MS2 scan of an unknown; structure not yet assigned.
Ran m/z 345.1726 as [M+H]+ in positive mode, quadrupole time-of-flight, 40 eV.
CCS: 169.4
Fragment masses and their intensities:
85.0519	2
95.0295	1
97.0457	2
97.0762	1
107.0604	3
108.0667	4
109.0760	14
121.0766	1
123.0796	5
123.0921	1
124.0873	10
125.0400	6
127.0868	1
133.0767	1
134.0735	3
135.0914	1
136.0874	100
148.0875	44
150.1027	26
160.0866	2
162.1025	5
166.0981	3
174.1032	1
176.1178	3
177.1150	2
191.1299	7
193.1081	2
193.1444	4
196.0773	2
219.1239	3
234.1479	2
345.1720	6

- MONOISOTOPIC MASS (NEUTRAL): 344.1649
- Write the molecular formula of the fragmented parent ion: C18H22FN4O2+
- Top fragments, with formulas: 150.1027 C8H12N3+; 136.0874 C7H10N3+; 109.0760 C6H9N2+
- Determine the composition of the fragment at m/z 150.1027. C8H12N3+
- Give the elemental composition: C18H21FN4O2
- Identify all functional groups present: amide; aniline nitrogen; benzene ring; piperazine; aryl fluoride
- Which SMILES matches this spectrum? Cc1cnc(C)c(N2CCN(C(=O)COc3ccc(F)cc3)CC2)n1
